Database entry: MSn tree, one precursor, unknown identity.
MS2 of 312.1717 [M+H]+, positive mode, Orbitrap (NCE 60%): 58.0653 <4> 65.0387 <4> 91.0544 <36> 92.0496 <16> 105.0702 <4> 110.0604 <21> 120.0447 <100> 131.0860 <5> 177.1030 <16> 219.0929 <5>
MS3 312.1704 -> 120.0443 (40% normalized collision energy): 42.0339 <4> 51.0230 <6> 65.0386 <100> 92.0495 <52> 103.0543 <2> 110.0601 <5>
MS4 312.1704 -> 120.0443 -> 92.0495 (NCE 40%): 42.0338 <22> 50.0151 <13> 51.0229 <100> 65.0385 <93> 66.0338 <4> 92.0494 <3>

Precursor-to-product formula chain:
C18H22N3O2+ -(C11H16N2O)-> C7H6NO+ -(CO)-> C6H6N+
FORMULA	C18H21N3O2
NAME	6-Methyl-N-(3-phenylacetylamino-propyl)-nicotinamide
SMILES	Cc1ccc(C(=O)NCCCNC(=O)Cc2ccccc2)cn1
